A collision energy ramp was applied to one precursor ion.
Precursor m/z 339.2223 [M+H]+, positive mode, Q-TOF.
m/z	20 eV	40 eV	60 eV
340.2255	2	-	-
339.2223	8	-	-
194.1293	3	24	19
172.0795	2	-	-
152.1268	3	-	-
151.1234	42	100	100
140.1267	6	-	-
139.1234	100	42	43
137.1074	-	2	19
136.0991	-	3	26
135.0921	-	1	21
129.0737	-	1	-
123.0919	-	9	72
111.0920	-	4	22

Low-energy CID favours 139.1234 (C8H15N2+), whereas high-energy CID favours 151.1234 (C9H15N2+).
Assigned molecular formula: C17H30N4OS
Compound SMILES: CCSC1CCC(NC(=O)NCc2c(CC)nn(C)c2CC)C1
Name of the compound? 1-[(3,5-diethyl-1-methyl-1H-pyrazol-4-yl)methyl]-3-[3-(ethylsulfanyl)cyclopentyl]urea
